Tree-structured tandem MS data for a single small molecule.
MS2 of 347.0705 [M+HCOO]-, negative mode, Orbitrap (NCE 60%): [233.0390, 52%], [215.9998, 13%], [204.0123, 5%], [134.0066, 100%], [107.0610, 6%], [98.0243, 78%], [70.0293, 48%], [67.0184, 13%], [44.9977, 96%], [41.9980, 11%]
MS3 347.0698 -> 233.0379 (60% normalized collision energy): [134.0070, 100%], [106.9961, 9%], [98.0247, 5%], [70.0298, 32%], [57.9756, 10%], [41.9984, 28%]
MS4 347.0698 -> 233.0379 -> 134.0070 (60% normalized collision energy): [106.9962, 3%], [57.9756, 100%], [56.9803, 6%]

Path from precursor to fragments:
C16H15N2O5S- -(C5H6O3)-> C11H9N2O2S- -(C4H5NO2)-> C7H4NS-
formula: C15H14N2O3S
smiles: CC(O)(CNC(=O)c1ccc2ncsc2c1)c1ccco1
